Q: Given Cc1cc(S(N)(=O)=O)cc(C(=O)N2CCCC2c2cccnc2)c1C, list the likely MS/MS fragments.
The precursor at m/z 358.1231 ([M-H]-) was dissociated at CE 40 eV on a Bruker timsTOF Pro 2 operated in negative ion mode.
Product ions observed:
**intense (over 30%)** 79.9814 [H2NO2S-]; 183.0361 [C8H9NO2S-]; 184.0439 [C8H10NO2S-]; 358.1238 [C18H20N3O3S-]
**moderate (5 to 30%)** 145.0773 [C9H9N2-]; 173.0720 [C10H9N2O-]; 187.0873; 226.0544 [C10H12NO3S-]; 238.0417; 251.0492 [C11H11N2O3S-]; 253.0642 [C11H13N2O3S-]; 287.0864 [C15H15N2O2S-]; 330.0916 [C16H16N3O3S-]; 342.0912 [C17H16N3O3S-]; 356.1082
